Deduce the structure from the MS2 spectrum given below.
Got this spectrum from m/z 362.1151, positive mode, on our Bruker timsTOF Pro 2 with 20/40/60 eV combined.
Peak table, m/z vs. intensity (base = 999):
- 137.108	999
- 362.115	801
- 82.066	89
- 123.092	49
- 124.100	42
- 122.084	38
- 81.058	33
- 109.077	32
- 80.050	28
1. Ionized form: [M+H]+
2. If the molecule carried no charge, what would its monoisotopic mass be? 361.1072
3. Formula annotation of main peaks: 137.108 C8H13N2+; 124.100 C7H12N2+; 123.092 C7H11N2+; 122.084 C7H10N2+
4. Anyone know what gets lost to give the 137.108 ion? C7H6F3NO2S
5. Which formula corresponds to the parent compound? C15H18F3N3O2S
6. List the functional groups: sulfonamide; benzene ring; pyrazole; trifluoromethyl
7. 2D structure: Cc1nn(C)c(C)c1CCNS(=O)(=O)c1ccccc1C(F)(F)F
